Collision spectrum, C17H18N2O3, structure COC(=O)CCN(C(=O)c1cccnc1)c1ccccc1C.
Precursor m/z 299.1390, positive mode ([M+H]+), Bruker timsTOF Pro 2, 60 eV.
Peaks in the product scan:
S over 30%: [78.034 [C5H4N+]]
M 5 to 30%: [183.092 [C12H11N2+], 106.029 [C6H4NO+], 91.054 [C7H7+], 80.050 [C5H6N+], 79.042 [C5H5N+]]
W up to 5%: [197.072 [C12H9N2O+], 195.092 [C13H11N2+], 182.084 [C12H10N2+], 168.081, 167.072, 166.065, 156.081 [C11H10N+], 120.081 [C8H10N+], 108.045 [C6H6NO+]]
